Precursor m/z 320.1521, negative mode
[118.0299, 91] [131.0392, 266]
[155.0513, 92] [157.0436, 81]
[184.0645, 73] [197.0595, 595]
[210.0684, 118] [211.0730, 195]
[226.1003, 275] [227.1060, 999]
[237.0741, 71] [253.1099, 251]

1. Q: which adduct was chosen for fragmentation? [M-H]-
2. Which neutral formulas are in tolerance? C18H19N5O (+1.3 ppm), C16H24N3O2P (-3.9 ppm), C15H23N5OS (-9.2 ppm), C18H24FNOS (+9.7 ppm); 27 CHNOPSFCl formulas within 10 ppm
3. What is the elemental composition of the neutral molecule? C18H19N5O
4. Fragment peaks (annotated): 227.1060 C13H13N3O-, 226.1003 C13H12N3O-, 211.0730 C12H9N3O-, 210.0684 C12H8N3O-
5. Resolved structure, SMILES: Cc1ccc(Oc2ccc(Nc3ccnc(C(C)C)n3)cc2)nn1
6. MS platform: Bruker timsTOF Pro 2
7. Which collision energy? 60 eV
8. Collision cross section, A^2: 186.4
